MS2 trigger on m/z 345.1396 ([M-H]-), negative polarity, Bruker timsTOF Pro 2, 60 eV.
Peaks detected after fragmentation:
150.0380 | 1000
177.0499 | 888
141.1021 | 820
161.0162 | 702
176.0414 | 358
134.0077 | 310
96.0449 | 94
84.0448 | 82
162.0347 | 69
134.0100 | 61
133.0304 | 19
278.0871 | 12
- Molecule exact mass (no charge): 346.1463
- What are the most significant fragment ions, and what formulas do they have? 177.0499 C9H9N2S-, 176.0414 C9H8N2S-, 161.0162 C8H5N2S-, 150.0380 C8H8NS-, 141.1021 C7H13N2O-
- Assign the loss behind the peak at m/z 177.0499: C8H12N2O2
- Predicted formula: C17H22N4O2S
- Please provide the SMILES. CCc1ccc2nc(NC(=O)N3CCC(CC(N)=O)CC3)sc2c1
